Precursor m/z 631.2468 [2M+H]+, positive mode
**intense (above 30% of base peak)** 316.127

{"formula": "C14H16F3N3O2", "instrument": "Bruker timsTOF Pro 2", "collision_energy": "20 eV", "ccs": "232.2"}
